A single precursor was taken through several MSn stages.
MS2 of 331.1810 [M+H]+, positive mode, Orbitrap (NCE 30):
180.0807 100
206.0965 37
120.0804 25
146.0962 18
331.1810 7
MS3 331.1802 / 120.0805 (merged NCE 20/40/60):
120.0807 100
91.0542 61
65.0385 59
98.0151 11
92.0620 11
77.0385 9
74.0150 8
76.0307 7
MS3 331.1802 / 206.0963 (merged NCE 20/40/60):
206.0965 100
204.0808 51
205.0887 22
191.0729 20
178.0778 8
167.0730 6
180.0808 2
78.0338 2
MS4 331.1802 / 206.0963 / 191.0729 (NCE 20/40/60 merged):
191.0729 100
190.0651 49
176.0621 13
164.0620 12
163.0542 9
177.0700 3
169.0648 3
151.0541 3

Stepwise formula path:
C22H23N2O+, minus C14H13NO gives C8H10N+
C22H23N2O+, minus C7H11NO gives C15H12N+, minus CH3 gives C14H9N+
FORMULA	C22H22N2O
SMILES	Cc1ccc(NCC(O)Cn2c3ccccc3c3ccccc32)cc1
